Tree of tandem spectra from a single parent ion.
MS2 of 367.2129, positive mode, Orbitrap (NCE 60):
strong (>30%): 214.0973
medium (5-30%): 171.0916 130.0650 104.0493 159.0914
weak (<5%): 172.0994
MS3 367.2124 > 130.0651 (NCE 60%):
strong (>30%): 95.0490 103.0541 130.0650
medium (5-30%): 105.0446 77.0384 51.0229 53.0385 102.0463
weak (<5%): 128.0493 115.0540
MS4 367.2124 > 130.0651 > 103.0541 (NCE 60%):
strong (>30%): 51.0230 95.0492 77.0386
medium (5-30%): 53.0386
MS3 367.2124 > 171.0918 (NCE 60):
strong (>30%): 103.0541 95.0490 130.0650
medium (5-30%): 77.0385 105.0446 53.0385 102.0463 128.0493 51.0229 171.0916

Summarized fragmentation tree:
C21H27N4O2+ -(C12H19N3O2)-> C9H8N+ -(CHN)-> C8H7+
C21H27N4O2+ -(C10H16N2O2)-> C11H11N2+
Which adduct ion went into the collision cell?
[M+H]+
Empirical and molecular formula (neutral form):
C21H26N4O2
Output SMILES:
C(=O)(NCc1cnc(C)n1-c1ccccc1)N1CC2CC3CC2C1C3OC
